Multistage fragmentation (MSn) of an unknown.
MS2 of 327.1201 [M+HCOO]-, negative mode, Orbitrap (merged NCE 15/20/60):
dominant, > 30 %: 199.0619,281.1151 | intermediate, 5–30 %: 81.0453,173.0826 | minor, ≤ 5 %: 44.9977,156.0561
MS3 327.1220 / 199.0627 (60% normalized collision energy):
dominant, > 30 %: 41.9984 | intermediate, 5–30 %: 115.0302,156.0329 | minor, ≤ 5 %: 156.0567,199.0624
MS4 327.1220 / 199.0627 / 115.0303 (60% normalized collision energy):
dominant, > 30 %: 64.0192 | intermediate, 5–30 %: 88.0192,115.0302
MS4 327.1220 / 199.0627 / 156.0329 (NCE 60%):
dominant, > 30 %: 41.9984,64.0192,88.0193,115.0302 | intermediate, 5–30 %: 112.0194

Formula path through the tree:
C15H15N6O3-, minus C5H8N2O2 gives C10H7N4O-, minus CH3N2 gives C9H4N2O-
Neutral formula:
C14H14N6O
Identify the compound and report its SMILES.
Cc1nc(-c2cccc(NC(=O)c3cnn(C)c3)c2)n[nH]1
